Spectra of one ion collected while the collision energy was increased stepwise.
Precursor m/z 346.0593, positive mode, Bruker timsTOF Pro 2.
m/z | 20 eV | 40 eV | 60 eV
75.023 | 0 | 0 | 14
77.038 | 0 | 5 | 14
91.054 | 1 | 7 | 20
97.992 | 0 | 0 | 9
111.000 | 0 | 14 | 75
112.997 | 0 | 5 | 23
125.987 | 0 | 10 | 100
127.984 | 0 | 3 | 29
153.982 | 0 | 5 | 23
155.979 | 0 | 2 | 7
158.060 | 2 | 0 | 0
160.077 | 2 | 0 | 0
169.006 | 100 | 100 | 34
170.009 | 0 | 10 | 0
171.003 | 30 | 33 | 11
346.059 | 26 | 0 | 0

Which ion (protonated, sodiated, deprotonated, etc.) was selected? [M+H]+. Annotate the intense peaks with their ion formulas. 169.006 C8H6ClO2+, 111.000 C6H4Cl+, 91.054 C7H7+, 77.038 C6H5+, 75.023 C6H3+. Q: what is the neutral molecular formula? C16H12ClN3O4. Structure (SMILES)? COc1ccc(Cl)cc1C(=O)Nc1cccc(-c2noc(=O)[nH]2)c1.
